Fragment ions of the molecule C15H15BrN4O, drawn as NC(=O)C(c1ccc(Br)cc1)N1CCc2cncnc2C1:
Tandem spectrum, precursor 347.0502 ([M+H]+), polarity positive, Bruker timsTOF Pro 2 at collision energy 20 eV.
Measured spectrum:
mz[133.0526] = 0.33, mz[134.0718] = 0.77
mz[135.0792] = 1.00, mz[183.9758] = 0.08
mz[211.9709] = 0.10, mz[213.9865] = 0.02
mz[302.0295] = 0.14, mz[347.0510] = 0.19
CCS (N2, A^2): 173.5
